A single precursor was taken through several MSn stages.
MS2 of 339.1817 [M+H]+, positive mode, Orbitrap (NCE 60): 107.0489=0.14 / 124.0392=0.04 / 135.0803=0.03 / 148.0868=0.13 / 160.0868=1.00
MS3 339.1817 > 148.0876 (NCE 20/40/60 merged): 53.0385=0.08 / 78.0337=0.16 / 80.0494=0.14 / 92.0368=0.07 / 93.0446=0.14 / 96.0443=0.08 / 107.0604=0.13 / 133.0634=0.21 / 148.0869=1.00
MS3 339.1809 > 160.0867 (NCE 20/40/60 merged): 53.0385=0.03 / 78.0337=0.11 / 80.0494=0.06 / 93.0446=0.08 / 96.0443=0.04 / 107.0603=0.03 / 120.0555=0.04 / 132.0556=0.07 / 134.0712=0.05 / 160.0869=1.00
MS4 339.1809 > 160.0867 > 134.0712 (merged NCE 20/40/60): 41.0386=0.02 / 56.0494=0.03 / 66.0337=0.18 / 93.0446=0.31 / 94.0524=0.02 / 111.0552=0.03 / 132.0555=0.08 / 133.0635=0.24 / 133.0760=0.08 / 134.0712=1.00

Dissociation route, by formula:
C19H23N4O2+ -(C11H13NO2)-> C8H10N3+
C19H23N4O2+ -(C10H13NO2)-> C9H10N3+ -(C2H2)-> C7H8N3+
1. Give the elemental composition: C19H22N4O2
2. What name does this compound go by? 2-(4-ETHOXYPHENYL)-N-(2-{3-METHYL-3H-IMIDAZO[4,5-B]PYRIDIN-2-YL}ETHYL)ACETAMIDE
3. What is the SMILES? CCOc1ccc(CC(=O)NCCc2nc3cccnc3n2C)cc1
